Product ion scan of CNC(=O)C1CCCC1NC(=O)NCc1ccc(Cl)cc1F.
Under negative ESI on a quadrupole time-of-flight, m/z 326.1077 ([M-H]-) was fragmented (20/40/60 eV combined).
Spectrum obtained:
+++ over 30%: [141.1037]
++ 5 to 30%: [166.0990 139.0871 181.0195 114.0919 82.0680]
+ up to 5%: [183.9995 167.0842 163.9917 201.0227]
Collision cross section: 176.9
